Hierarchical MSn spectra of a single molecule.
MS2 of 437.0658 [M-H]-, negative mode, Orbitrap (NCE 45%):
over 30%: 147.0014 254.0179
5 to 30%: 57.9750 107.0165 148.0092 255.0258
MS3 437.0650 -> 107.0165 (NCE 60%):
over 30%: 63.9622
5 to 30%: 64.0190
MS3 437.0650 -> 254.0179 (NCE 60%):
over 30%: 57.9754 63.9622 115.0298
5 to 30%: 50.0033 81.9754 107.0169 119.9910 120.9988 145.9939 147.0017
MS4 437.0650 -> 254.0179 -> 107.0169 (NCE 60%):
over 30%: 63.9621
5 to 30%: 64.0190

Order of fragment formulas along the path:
C19H21N2O4S3- -(C16H14N2O2S2)-> C3H7O2S-
C19H21N2O4S3- -(C9H11O2S)-> C10H10N2O2S2- -(C7H3N2S)-> C3H7O2S-
- Molecular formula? C19H22N2O4S3
- Which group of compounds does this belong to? Benzene and substituted derivatives / Sulfanilides
- What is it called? 1-(2,5-DIMETHYLPHENYL)-N-[2-(PROPANE-1-SULFONYL)-1,3-BENZOTHIAZOL-6-YL]METHANESULFONAMIDE
- SMILES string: Cc1ccc(C)cc1CS(=O)(=O)Nc1ccc2nc(S(=O)(=O)CCC)sc2c1
